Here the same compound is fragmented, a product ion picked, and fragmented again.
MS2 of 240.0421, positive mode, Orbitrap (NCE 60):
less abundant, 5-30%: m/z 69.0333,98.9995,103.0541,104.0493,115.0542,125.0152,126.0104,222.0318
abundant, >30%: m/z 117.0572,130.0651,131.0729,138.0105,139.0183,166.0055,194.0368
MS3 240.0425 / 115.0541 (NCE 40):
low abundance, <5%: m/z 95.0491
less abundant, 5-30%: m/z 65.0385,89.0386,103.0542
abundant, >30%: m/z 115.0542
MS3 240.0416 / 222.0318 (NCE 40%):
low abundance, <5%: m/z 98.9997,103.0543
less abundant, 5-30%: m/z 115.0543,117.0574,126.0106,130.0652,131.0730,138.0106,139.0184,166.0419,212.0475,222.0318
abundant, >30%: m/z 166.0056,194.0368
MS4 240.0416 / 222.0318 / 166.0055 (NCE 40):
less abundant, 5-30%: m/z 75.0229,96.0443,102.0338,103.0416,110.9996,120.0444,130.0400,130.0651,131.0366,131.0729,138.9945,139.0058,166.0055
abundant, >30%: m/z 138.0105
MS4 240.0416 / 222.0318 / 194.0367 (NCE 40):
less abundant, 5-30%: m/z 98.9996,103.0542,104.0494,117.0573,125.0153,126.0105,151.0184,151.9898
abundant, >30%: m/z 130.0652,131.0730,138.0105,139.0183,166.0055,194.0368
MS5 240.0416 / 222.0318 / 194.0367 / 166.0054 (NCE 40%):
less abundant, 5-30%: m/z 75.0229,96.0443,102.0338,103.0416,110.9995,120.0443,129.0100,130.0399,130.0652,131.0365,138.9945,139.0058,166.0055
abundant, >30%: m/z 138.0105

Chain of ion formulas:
C11H11ClNO3+, minus H2O gives C11H9ClNO2+, minus C3H4O gives C8H5ClNO+
C11H11ClNO3+, minus H2O gives C11H9ClNO2+, minus CO gives C10H9ClNO+, minus C2H4 gives C8H5ClNO+
{"adduct": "[M+H]+", "formula": "C11H10ClNO3", "name": "2-CHLORO-5-(2-OXOPYRROLIDIN-1-YL)BENZOIC ACID", "smiles": "O=C(O)c1cc(N2CCCC2=O)ccc1Cl"}
